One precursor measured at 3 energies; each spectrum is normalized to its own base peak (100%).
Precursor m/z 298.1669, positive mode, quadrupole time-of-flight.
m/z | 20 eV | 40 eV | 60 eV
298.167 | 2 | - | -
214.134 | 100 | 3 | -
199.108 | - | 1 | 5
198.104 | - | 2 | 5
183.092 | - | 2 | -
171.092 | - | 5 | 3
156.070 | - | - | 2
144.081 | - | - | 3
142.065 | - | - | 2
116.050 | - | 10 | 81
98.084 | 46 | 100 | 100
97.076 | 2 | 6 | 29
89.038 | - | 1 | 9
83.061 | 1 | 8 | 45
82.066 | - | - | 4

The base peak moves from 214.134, C13H16N3+, at the lowest energy to 98.084, C5H10N2+, at the highest.
- Adduct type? [M+H]+
- Propose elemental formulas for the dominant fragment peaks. 214.134 C13H16N3+, 116.050 C8H6N+, 98.084 C5H10N2+, 97.076 C5H9N2+, 83.061 C4H7N2+
- Molecular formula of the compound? C16H19N5O
- Structure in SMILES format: Cc1noc(C2CN(Cc3ccccc3C#N)CCN2C)n1
